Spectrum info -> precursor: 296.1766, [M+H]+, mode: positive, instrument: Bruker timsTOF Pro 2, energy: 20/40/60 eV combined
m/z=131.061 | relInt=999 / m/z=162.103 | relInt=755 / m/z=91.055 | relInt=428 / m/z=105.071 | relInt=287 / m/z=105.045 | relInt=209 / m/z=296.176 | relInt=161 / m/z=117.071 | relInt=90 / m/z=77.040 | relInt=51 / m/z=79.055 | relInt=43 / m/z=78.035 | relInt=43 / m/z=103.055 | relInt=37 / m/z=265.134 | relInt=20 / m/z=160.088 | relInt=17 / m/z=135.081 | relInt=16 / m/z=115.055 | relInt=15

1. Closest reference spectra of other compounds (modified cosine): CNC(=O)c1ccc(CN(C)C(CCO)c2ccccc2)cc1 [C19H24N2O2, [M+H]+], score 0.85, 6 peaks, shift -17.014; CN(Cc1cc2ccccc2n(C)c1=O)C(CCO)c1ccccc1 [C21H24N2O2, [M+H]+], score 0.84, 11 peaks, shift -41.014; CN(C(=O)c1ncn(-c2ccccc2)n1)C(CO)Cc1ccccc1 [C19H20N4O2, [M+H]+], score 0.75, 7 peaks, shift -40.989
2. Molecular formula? C18H21N3O
3. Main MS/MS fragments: 162.103 C9H12N3+, 131.061 C8H7N2+, 117.071 C9H9+, 105.071 C8H9+, 91.055 C7H7+
4. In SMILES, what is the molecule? CN(Cc1cn2ccccc2n1)C(CCO)c1ccccc1
